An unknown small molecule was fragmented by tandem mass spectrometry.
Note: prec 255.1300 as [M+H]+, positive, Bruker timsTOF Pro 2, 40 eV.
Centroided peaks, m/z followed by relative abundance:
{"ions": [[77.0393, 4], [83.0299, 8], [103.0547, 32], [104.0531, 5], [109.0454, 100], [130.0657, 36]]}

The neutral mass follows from [M+H]+ as 255.1300 - 1.0073 = 254.1227 Da.
Formula: C16H15FN2, +3.1 ppm, RDBE 10 (one of 15 candidates at 10 ppm).
Annotated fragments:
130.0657 C9H8N+, loss of C7H8FN
109.0454 C7H6F+, loss of C9H10N2; fluorobenzyl
103.0547 C8H7+, loss of C8H9FN2
77.0393 C6H5+, loss of C10H11FN2; phenyl
Fragments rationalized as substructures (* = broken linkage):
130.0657 *C(C)c1ccc(C#N)cc1
109.0454 *Cc1ccc(F)cc1
103.0547 *c1ccc(C(*)C)cc1
Solution: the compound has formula C16H15FN2 and SMILES CC(NCc1ccc(F)cc1)c1ccc(C#N)cc1.
